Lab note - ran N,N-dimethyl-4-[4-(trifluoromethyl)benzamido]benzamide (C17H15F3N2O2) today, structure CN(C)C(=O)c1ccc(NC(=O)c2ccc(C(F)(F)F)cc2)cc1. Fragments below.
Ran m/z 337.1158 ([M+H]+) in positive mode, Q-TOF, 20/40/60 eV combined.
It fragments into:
Masse 72.0445 Int. 17
Masse 93.0337 Int. 6
Masse 121.0289 Int. 37
Masse 126.0277 Int. 3
Masse 145.0266 Int. 53
Masse 172.0372 Int. 3
Masse 173.0217 Int. 72
Masse 274.0679 Int. 4
Masse 292.0583 Int. 35
Masse 317.1097 Int. 17
Masse 337.1164 Int. 100
